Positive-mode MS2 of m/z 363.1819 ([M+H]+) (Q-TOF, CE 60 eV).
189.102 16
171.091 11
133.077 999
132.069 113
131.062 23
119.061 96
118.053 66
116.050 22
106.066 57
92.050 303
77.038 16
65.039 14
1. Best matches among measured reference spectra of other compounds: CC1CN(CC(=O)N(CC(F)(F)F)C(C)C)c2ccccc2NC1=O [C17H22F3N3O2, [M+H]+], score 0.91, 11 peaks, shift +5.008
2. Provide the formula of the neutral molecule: C21H22N4O2
3. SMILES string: CC1CN(Cc2nc(CCc3ccccc3)no2)c2ccccc2NC1=O
